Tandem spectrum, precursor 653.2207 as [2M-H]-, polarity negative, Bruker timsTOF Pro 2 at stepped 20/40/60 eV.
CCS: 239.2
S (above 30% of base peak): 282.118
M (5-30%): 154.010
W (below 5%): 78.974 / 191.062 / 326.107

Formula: C15H21NO5S
Fragments: 282.118 C14H20NO3S-; 154.010 C7H6O2S-
Smiles: COC1CCCCC1NS(=O)(=O)c1ccc(CC(=O)O)cc1
Name: 2-(4-{[(1S,2S)-2-methoxycyclohexyl]sulfamoyl}phenyl)acetic acid
